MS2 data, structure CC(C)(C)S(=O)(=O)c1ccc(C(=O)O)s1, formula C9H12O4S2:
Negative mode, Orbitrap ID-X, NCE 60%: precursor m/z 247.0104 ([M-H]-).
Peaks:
Mass:
56.980; 63.962; 68.980; 80.980; 81.988; 82.996; 97.983; 121.032; 145.949
rel_int:
100; 19; 2; 18; 17; 3; 17; 2; 4
assignment:
C2HS-; O2S-; -; C4HS-; C4H2S-; C4H3S-; C4H2OS-; C4H9O2S-; -
